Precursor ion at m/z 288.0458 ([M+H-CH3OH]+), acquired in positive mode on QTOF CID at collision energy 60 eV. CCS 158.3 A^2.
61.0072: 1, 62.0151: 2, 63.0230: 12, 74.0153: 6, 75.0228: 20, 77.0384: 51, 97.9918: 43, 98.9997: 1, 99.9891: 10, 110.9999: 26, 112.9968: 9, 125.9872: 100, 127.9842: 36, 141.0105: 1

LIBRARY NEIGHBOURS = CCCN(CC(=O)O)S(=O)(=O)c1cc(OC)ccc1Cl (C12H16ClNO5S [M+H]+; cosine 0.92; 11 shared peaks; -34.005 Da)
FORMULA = C13H18ClNO4S
PRECURSOR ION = C12H15ClNO3S+
FRAGMENTS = 125.9872 C6H3ClO+; 110.9999 C6H4Cl+; 77.0384 C6H5+
SMILES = COCC1CCC1NS(=O)(=O)c1cc(OC)ccc1Cl
